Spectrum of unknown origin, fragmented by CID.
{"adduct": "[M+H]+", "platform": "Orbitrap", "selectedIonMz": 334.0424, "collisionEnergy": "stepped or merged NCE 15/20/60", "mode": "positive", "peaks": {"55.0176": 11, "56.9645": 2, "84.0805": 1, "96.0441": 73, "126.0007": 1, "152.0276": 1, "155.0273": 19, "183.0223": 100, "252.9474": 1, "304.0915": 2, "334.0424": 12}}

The [M+H]+ assignment implies a neutral mass of 334.0424 - 1.0073 = 333.0351 Da.
How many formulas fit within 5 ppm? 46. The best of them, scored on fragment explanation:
C11H13FN3O4PS +0.8 ppm, 98%
C13H11N5O2S2 -0.9 ppm, 97%
C11H15Cl2F2NO4 +1.5 ppm, 97%
C8H14F2N3O5PS -2.6 ppm, 98%
Rather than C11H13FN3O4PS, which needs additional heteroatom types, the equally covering C13H11N5O2S2 is selected (-0.9 ppm, RDBE 11).
Interpreting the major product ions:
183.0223 C7H7N2O2S+, loss of C6H5N3S
155.0273 C6H7N2OS+, loss of C7H5N3OS
Here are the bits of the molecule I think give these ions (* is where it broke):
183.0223 *C(=O)CSc1nc(=O)cc(C)[nH]1
155.0273 *CSc1nc(=O)cc(C)[nH]1
All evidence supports C13H11N5O2S2 with the connectivity Cc1cc(=O)nc(SCC(=O)Nc2cccc3nsnc23)[nH]1.
